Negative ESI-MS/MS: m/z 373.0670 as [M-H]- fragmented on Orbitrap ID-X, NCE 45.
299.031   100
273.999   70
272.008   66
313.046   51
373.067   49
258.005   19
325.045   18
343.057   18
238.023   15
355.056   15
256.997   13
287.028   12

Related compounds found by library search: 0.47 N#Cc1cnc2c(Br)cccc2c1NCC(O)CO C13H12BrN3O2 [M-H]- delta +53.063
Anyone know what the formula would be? C15H14ClF3N4O2
Identify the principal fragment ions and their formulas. 313.046 C13H9ClF3N4-, 299.031 C12H7ClF3N4-, 258.005 C10H4ClF3N3-
Enter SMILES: Cc1[nH]c2c(N3CCOC(CO)C3)c(C#N)c(C(F)(F)F)nc2c1Cl
